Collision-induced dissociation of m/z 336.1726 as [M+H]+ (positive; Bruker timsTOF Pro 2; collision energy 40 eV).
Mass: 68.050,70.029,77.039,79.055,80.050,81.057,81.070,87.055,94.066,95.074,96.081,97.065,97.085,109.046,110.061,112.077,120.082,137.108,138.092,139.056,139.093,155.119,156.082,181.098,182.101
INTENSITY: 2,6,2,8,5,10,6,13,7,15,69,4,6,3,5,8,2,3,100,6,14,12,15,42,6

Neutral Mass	335.1645
Precursor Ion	C17H23FN3O3+
Fragments	156.082 C8H11FNO+; 155.119 C8H15N2O+; 112.077 C6H10NO+; 96.081 C6H10N+; 95.074 C6H9N+; 87.055 C3H7N2O+; 81.057 C5H7N+; 79.055 C6H7+
Formula	C17H22FN3O3
Rdbe	8
Groups	urea; benzene ring; aryl fluoride
Smiles	Cc1noc(C)c1CC(C)NC(=O)NCCOc1cccc(F)c1
Name	3-[1-(3,5-dimethyl-1,2-oxazol-4-yl)propan-2-yl]-1-[2-(3-fluorophenoxy)ethyl]urea
